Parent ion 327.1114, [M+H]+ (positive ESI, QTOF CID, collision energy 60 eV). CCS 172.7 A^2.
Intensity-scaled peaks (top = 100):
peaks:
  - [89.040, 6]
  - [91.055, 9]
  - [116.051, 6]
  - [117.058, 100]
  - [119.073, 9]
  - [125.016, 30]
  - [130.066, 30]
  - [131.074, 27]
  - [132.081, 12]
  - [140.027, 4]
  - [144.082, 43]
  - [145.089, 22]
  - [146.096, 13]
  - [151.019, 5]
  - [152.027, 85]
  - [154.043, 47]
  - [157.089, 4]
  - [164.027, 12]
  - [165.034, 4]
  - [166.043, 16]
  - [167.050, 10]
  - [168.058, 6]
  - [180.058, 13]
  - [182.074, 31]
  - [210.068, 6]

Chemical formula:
C15H19ClN2O4
Proposed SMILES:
CC(C(=O)O)C(=O)NCc1cc(Cl)ccc1N1CCOCC1
